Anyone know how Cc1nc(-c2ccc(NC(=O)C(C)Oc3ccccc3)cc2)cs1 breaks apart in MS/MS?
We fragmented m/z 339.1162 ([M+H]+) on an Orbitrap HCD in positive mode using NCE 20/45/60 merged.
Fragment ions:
STRONG [>30%]: 339.116	245.074
MEDIUM [5-30%]: 246.082	217.079	203.076	202.068	190.056	121.065
